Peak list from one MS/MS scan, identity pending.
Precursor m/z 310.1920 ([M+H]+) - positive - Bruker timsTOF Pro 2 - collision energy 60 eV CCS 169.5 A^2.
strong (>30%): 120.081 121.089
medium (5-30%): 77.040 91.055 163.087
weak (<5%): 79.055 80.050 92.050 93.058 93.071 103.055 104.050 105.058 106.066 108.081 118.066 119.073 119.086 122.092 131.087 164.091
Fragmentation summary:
163.087 C9H11N2O+, 121.089 C8H11N+, 120.081 C8H10N+, 106.066 C7H8N+, 105.058 C7H7N+, 92.050 C6H6N+, 91.055 C7H7+, 77.040 C6H5+
m/z 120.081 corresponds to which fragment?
C8H10N+
Loss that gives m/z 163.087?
C10H13N
Suggest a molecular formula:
C19H23N3O
Anyone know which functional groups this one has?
urea; benzene ring; pyridine
Enter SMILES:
Cc1cc(C)c(CNC(=O)N2CCc3ccccc3CC2)cn1
